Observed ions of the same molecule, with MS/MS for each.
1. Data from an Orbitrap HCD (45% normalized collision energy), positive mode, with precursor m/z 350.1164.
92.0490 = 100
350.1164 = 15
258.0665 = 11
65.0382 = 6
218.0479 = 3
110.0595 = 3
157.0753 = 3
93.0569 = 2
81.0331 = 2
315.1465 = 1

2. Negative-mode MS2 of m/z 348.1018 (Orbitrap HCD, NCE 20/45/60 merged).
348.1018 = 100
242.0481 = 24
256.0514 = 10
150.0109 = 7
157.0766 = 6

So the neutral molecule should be 349.1091 from 350.1164 as [M+H]+; 349.1091 from 348.1018 as [M-H]-.
Formula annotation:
C19H16ClN5
Annotate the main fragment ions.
from the [M-H]- precursor, 256.0514 C13H9ClN4-
Structure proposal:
Cc1cc(NCc2cccnc2)n2ncc(-c3ccc(Cl)cc3)c2n1
